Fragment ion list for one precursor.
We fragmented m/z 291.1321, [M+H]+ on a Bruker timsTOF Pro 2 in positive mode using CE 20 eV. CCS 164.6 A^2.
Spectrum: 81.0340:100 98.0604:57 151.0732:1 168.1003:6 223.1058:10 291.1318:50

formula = C13H17F3N2O2
smiles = O=C(NCc1ccco1)NC1CCCC(C(F)(F)F)C1
